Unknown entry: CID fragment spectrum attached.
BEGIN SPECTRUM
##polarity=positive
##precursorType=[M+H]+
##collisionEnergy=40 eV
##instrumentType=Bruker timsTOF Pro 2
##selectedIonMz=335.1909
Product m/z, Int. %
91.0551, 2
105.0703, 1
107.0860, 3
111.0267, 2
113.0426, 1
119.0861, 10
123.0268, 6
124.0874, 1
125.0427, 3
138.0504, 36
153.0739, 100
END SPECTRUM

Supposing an [M+H]+ ion, M works out to 335.1909 - 1.0073 = 334.1836 Da.
Of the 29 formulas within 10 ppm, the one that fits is C17H26N4OS (+2.7 ppm, RDBE 7).
With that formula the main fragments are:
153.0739 C9H13S+, loss of C8H14N4O
138.0504 C8H10S+, loss of C9H17N4O
125.0427 C7H9S+, loss of C10H18N4O
123.0268 C7H7S+, loss of C10H20N4O
Assign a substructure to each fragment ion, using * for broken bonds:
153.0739 *Cc1ccc(C(C)(C)C)s1
138.0504 *c1ccc(C(C)(C)C)s1
Final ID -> CCn1cnnc1C1CN(Cc2ccc(C(C)(C)C)s2)CCO1 | C17H26N4OS
Heads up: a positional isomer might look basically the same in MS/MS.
